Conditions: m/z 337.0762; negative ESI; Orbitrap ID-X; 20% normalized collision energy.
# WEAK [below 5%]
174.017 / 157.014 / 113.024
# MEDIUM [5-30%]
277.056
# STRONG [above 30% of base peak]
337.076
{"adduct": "[M-H]-", "formula": "C12H18O11", "precursor_ion": "C12H17O11-", "fragments": "277.056 C10H13O9-", "np_class": "Carbohydrates / Saccharides", "groups": "lactone; alcohol; glycoside", "smiles": "O=C1OC(C(O)CO)C(O)=C1OC1OC(CO)C(O)C(O)C1O", "name": "ascorbyl glucoside", "reported_from": "Lycium barbarum"}
